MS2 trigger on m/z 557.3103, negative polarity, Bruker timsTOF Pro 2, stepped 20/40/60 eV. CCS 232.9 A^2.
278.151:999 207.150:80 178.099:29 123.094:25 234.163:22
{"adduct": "[2M-H]-", "formula": "C14H21N3O3", "fragments": "278.151 C14H20N3O3-; 207.150 C12H19N2O-", "smiles": "CC(C)(C)n1cc(C(=O)N2CCCCC2C(=O)O)cn1", "name": "1-(1-tert-butyl-1H-pyrazole-4-carbonyl)piperidine-2-carboxylic acid"}
